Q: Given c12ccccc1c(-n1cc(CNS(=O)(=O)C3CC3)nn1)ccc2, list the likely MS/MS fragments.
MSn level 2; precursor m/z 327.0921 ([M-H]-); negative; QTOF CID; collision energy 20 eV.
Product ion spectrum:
Mass:
120.012,166.066,193.073,221.083
RelativeIntensity:
1.000,0.713,0.028,0.071
ion:
C3H6NO2S-,-,-,C13H9N4-
CCS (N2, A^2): 184.6
